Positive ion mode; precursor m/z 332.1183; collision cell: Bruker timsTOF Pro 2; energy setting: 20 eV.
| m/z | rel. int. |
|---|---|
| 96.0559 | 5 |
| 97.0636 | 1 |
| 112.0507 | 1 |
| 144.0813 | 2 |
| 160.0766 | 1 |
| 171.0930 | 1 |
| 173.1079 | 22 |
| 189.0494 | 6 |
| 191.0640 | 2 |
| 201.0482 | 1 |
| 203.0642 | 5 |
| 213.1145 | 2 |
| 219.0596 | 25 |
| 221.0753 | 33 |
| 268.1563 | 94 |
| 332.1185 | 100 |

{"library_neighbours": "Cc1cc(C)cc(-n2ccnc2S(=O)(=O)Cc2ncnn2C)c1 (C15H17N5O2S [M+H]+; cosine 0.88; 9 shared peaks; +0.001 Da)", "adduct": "[M+H]+", "neutral_mass": "331.1103", "formula": "C15H17N5O2S", "fragments": "221.0753 C11H13N2OS+, 219.0596 C11H11N2OS+, 173.1079 C11H13N2+", "smiles": "Cc1cccc(-n2ccnc2S(=O)(=O)Cc2ncnn2C)c1C"}
